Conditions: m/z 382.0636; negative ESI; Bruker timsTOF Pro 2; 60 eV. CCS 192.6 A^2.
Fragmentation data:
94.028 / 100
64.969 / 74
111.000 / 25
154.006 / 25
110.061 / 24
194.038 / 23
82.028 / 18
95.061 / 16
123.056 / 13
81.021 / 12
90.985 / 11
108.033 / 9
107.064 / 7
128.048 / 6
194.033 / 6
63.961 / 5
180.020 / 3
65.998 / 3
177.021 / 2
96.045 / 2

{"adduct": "[M-H]-", "candidate_formulas": "C16H18ClN3O4S (+0.6 ppm), C20H10ClN7 (+5.9 ppm), C12H18ClN3O9 (-6.0 ppm), C19H14FN3O3S (-8.1 ppm); 171 CHNOPSFCl formulas within 10 ppm", "formula": "C16H18ClN3O4S", "fragments": "154.006 C7H5ClNO-; 111.000 C6H4Cl-; 64.969 HO2S-", "smiles": "CCc1cc(CNS(=O)(=O)C2CN(C(=O)c3cccc(Cl)c3)C2)on1"}
